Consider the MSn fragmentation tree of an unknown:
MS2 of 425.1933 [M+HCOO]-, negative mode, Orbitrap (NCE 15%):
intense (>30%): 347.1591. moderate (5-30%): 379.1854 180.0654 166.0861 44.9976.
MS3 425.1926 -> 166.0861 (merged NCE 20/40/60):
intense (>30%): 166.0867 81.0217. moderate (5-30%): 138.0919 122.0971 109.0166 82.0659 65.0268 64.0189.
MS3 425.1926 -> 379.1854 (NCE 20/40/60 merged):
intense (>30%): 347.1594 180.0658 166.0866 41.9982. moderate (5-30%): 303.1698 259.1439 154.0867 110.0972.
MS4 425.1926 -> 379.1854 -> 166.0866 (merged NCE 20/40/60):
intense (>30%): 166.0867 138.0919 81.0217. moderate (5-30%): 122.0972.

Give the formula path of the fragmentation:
C20H29N2O8- -(C11H17NO6)-> C9H12NO2-
C20H29N2O8- -(CH2O2)-> C19H27N2O6- -(C10H15NO4)-> C9H12NO2-
Determine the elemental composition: C19H28N2O6. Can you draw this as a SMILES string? COC(=O)C(CC(C)C)NC(=O)CCNC(=O)c1ccc(OC)c(OC)c1.
